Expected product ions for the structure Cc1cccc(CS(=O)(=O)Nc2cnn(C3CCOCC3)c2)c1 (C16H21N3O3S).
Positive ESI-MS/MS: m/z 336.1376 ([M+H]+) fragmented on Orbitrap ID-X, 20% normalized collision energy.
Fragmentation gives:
strong (>30%): 336.138 105.070
medium (5-30%): 252.080 272.176 85.065 264.080 188.118 271.168
weak (<5%): 67.054 166.098 200.118 57.070
